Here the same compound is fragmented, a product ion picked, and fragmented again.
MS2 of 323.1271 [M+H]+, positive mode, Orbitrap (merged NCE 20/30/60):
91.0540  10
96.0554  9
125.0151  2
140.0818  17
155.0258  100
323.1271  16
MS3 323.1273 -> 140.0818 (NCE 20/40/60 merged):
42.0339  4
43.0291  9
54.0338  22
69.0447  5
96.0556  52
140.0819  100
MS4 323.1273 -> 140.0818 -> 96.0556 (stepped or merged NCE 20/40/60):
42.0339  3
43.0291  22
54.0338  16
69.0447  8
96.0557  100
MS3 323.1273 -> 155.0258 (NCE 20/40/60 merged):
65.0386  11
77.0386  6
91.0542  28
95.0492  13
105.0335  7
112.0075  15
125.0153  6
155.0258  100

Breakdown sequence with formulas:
C15H20ClN4O2+ -(C9H10ClNO)-> C6H10N3O+ -(C2H4O)-> C4H6N3+
C15H20ClN4O2+ -(C7H12N4O)-> C8H8ClO+
Formula	C15H19ClN4O2
Smiles	n1nc(CNCc2ccc(OC)cc2Cl)n2c1CCOCC2
